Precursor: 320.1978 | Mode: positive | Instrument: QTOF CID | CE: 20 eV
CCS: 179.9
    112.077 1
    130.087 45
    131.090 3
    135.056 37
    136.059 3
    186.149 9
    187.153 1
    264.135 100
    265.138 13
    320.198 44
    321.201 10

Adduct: [M+H]+. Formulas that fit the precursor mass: C17H25N3O3 (+2.9 ppm), C14H29N3O3S (-7.6 ppm), C12H23F2N7O (-8.4 ppm); 17 CHNOPSFCl formulas within 10 ppm. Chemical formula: C17H25N3O3. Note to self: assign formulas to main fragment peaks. 264.135 C13H18N3O3+; 135.056 C7H7N2O+; 130.087 C6H12NO2+. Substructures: ester; urea; pyridine; piperidine. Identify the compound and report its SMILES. Cc1cnccc1NC(=O)N1CCCC(C(=O)OC(C)(C)C)C1.
